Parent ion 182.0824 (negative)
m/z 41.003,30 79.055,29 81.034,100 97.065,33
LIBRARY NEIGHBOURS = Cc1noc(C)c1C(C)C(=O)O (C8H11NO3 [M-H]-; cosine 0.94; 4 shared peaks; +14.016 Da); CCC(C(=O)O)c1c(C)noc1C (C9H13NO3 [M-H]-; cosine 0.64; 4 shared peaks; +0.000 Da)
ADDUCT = [M-H]-
FORMULA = C9H13NO3
FRAGMENTS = 81.034 C5H5O-; 41.003 C2HO-
GROUPS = carboxylic acid
SMILES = Cc1noc(C)c1C(C)(C)C(=O)O
INSTRUMENT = Orbitrap ID-X
COLLISION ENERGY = NCE 60%
